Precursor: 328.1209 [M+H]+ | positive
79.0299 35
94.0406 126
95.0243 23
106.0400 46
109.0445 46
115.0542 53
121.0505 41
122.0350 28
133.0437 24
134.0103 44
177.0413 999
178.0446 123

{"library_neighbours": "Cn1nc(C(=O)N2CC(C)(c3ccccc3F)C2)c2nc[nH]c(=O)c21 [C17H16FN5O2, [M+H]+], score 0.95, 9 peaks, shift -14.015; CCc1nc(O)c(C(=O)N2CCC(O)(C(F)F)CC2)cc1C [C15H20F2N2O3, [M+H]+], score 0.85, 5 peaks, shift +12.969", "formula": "C16H14FN5O2", "fragments": "177.0413 C7H5N4O2+; 121.0505 C5H5N4+; 115.0542 C9H7+; 109.0445 C7H6F+", "diagnostic_ions": "109.0445 = fluorobenzyl", "smiles": "c1nc2c(C(=O)N3CC(c4ccccc4F)C3)nn(C)c2c(=O)[nH]1", "instrument": "Bruker timsTOF Pro 2", "collision_energy": "60 eV", "ccs": "173.2"}
